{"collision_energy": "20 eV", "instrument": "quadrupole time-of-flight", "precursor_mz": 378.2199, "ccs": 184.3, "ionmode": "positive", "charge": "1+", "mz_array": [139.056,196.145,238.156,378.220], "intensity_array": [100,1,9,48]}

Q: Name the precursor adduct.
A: [M+H]+
Q: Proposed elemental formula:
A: C20H28FN3O3
Q: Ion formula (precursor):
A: C20H29FN3O3+
Q: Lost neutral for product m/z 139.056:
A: C12H21N3O2
Q: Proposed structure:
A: COc1ccc(CN2CCN(C(=O)C3CCN(C(C)=O)CC3)CC2)cc1F
Q: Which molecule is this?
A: 1-(4-{4-[(3-fluoro-4-methoxyphenyl)methyl]piperazine-1-carbonyl}piperidin-1-yl)ethan-1-one
